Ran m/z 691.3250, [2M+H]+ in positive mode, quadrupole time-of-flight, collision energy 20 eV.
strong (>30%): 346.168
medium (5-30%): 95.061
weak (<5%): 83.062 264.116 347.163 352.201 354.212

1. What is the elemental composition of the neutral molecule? C17H20FN5O2
2. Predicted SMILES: Cc1[nH]ncc1CNC(=O)N1CCN(C(=O)c2cccc(F)c2)CC1
3. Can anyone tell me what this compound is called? 4-(3-fluorobenzoyl)-N-[(3-methyl-1H-pyrazol-4-yl)methyl]piperazine-1-carboxamide
